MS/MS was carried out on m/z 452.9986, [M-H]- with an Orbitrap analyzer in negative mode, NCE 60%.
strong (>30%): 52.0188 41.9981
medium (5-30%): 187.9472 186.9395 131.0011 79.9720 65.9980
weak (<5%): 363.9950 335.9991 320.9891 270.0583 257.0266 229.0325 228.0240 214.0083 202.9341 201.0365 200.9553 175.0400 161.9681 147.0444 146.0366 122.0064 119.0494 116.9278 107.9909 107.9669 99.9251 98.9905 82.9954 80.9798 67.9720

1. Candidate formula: C18H15ClN2O6S2
2. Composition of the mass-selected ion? C18H14ClN2O6S2-
3. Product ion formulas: 79.9720 C4S-; 65.9980 C3NO-; 52.0188 C3H2N-
4. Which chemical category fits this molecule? Benzodioxoles
5. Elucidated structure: Cc1cc2c(cc1CC(=O)c1sccc1S(=O)(=O)Nc1onc(C)c1Cl)OCO2
6. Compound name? Sitaxsentan
